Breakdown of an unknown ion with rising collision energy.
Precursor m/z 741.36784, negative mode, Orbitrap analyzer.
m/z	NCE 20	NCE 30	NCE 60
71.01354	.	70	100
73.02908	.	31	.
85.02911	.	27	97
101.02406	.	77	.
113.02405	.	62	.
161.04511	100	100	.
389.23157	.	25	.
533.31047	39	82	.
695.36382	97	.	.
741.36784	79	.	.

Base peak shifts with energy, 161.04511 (C6H9O5-) first, then 71.01354 (C3H3O2-) at the top of the ramp.
Question: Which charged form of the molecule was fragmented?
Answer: [M+HCOO]-
Question: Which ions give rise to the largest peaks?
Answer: 695.36382 C36H55O13-, 533.31047 C30H45O8-, 389.23157 C23H33O5-, 161.04511 C6H9O5-, 113.02405 C5H5O3-, 101.02406 C4H5O3-, 85.02911 C4H5O2-, 73.02908 C3H5O2-
Question: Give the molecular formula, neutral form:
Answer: C36H56O13
Question: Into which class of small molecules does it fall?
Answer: Lipids and lipid-like molecules > Steroids and steroid derivatives > Steroid lactones
Question: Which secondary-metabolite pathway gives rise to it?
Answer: Terpenoids; Steroids; Cardenolides
Question: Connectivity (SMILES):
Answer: COC1CC(OC2CCC3(C)C4CCC5(C)C(C6=CC(=O)OC6)CCC5(O)C4CCC3(O)C2)OC(C)C1OC1OC(CO)C(O)C(O)C1O
Question: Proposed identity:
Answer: Periplocin
Question: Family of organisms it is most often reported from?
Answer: Apocynaceae
